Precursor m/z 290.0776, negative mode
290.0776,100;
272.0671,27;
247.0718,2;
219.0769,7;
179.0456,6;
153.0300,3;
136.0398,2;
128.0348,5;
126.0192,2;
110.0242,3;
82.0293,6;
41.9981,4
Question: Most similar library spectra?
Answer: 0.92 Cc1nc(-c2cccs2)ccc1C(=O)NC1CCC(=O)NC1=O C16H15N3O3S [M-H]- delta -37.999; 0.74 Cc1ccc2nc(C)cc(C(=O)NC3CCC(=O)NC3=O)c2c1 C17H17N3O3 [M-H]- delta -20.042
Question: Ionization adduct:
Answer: [M-H]-
Question: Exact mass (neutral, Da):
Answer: 291.0855
Question: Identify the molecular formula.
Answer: C13H13N3O5
Question: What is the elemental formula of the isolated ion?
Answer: C13H12N3O5-
Question: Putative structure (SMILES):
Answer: Cc1c(C(=O)NC2CCC(=O)NC2=O)cccc1[N+](=O)[O-]
Question: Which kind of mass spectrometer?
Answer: Orbitrap ID-X
Question: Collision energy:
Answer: 20% (normalized)
